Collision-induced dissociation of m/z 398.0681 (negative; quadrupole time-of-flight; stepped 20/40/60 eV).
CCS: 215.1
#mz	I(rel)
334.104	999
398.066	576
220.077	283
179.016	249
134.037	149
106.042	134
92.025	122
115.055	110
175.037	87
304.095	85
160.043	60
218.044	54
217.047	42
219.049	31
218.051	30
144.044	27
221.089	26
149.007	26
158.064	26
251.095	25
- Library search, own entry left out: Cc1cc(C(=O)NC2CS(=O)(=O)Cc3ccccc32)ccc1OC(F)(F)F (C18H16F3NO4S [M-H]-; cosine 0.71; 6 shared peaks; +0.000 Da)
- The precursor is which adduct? [M-H]-
- Suggest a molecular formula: C18H16F3NO4S
- In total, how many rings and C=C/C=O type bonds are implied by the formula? 10
- Inferred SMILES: O=C(NC1CS(=O)(=O)Cc2ccccc21)c1ccc(OCC(F)(F)F)cc1
